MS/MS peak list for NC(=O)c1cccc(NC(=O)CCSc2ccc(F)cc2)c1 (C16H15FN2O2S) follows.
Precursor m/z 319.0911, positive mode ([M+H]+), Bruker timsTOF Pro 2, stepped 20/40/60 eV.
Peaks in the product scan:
77.0389 : 100
92.0499 : 82
94.0655 : 543
120.0450 : 112
127.0016 : 474
137.0713 : 1000
141.0173 : 201
155.0329 : 274
Collision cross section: 172.8
